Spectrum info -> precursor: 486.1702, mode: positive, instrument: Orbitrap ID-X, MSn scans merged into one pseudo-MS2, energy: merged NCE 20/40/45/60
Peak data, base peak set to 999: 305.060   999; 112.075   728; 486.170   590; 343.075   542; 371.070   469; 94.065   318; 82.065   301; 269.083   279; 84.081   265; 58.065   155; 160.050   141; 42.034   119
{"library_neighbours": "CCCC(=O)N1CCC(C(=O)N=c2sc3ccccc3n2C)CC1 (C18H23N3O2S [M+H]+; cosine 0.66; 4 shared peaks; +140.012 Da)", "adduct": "[M+H]+", "neutral_mass": "485.1630", "formula": "C24H25ClFN5O3", "precursor_ion": "C24H26ClFN5O3+", "fragments": "112.075 C6H10NO+, 94.065 C6H8N+, 84.081 C5H10N+, 82.065 C5H8N+, 58.065 C3H8N+, 42.034 C2H4N+", "diagnostic_ions": "58.065 = dimethyliminium", "name": "Afatinib", "smiles": "CN(C)CC=CC(=O)Nc1cc2c(Nc3ccc(F)c(Cl)c3)ncnc2cc1OC1CCOC1"}
